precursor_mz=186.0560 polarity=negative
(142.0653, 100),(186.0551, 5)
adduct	[M-H]-
formula	C11H9NO2
smiles	O=C(O)C=Cc1c[nH]c2ccccc12
name	3-Indoleacrylic acid
instrument	Orbitrap ID-X
collision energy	NCE 30
